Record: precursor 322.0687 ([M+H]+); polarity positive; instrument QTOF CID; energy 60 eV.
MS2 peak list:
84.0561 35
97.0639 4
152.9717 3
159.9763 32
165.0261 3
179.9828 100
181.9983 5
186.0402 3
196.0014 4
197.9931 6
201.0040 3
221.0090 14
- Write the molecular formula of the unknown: C11H11ClF3N5O
- Can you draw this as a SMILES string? Cn1cnnc1C(CO)Nc1ncc(C(F)(F)F)cc1Cl
